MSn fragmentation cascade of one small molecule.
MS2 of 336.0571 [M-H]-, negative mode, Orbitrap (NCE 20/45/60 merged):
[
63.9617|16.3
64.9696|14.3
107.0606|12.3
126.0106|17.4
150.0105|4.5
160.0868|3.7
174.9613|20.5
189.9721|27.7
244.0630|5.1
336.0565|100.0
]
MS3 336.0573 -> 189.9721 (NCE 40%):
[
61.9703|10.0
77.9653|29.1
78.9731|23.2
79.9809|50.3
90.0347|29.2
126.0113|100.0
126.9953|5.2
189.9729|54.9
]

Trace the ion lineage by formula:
C15H15ClN3O2S- -(C9H10N2)-> C6H5ClNO2S-
Question: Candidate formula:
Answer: C15H16ClN3O2S
Question: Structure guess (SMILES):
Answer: C1CC(NS(=O)(=O)c2cccc(Cl)c2)CN1c1ccccn1
